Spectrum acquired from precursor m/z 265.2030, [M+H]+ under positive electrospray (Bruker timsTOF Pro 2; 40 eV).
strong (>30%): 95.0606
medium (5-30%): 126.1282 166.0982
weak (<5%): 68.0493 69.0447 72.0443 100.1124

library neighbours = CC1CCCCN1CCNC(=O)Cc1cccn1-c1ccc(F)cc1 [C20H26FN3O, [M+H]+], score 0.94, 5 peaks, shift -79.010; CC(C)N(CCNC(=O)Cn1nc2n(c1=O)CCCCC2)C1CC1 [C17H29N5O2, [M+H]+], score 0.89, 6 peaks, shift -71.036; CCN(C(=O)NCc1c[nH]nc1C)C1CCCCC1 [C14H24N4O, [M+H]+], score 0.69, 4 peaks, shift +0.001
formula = C14H24N4O
fragments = 166.0982 C8H12N3O+; 126.1282 C8H16N+; 95.0606 C5H7N2+
smiles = n1(C(C)C(=O)NCCN2CCCC(C)C2)cccn1
